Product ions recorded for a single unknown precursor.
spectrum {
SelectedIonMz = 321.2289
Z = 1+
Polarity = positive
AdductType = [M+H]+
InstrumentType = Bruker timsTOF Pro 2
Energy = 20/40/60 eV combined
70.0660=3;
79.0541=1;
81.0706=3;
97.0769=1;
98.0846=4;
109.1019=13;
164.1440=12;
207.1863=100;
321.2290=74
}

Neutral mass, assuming [M+H]+: 321.2289 - 1.0073 = 320.2216 Da.
13 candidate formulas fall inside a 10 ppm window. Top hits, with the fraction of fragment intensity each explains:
C10H28N10S -0.9 ppm, 18%
C17H28N4O2 +1.2 ppm, 100%
C10H25FN10O +6.1 ppm, 100%
C15H27F3N4 +8.9 ppm, 100%
C13H24N10 +9.6 ppm, 100%
The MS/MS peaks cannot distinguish C17H28N4O2 from C13H24N10. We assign C17H28N4O2 (+1.2 ppm error, RDBE 6).
Fragment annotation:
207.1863 C13H23N2+, loss of C4H6N2O2
164.1440 C11H18N+, loss of C6H11N3O2
109.1019 C8H13+, loss of C9H16N4O2
98.0846 C5H10N2+, loss of C12H19N2O2
81.0706 C6H9+, loss of C11H20N4O2
Fragment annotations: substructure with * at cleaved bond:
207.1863 *CN1CCN(CC23CCC(CC2)C3)CC1
109.1019 *CC12CCC(CC1)C2
The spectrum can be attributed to 1-({bicyclo[2.2.1]heptan-1-yl}methyl)-4-{[3-(methoxymethyl)-1,2,4-oxadiazol-5-yl]methyl}piperazine, C17H28N4O2, N1(CC23CCC(CC2)C3)CCN(Cc2nc(COC)no2)CC1.
